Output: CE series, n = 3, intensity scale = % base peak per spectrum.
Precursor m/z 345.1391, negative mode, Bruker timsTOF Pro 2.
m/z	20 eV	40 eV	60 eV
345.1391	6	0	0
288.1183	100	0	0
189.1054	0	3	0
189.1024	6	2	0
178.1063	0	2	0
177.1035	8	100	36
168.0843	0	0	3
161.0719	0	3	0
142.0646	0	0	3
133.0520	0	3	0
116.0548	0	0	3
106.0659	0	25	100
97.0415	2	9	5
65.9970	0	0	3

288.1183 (C15H18N3OS-) rules the low-energy spectrum, and 106.0659 (C7H8N-) rules the high-energy one.
Question: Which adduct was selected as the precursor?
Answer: [M-H]-
Question: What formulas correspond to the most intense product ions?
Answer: 288.1183 C15H18N3OS-, 177.1035 C10H13N2O-, 106.0659 C7H8N-
Question: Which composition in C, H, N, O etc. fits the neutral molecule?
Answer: C17H22N4O2S
Question: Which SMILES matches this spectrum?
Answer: CCNC(=O)c1ccc(NCc2csc(CC(=O)NC)n2)c(C)c1
Question: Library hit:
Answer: N-ethyl-3-methyl-4-[({2-[(methylcarbamoyl)methyl]-1,3-thiazol-4-yl}methyl)amino]benzamide
